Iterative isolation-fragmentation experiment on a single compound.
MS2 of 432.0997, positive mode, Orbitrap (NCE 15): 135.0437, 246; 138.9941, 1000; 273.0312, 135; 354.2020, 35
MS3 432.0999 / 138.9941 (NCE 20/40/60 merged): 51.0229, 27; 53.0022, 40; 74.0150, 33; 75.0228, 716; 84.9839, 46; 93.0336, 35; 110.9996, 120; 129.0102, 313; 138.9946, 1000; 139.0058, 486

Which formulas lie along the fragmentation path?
C25H19ClNO4+, minus C18H15NO3 gives C7H4ClO+
{"adduct": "[M+H-H2O]+", "formula": "C25H20ClNO5", "name": "1-(1,3-benzodioxol-5-ylmethyl)-3-[2-(4-chlorophenyl)-1-methyl-2-oxoethyl]-3-hydroxy-1,3-dihydro-2H-indol-2-one", "smiles": "CC(C(=O)c1ccc(Cl)cc1)C1(O)C(=O)N(Cc2ccc3c(c2)OCO3)c2ccccc21"}
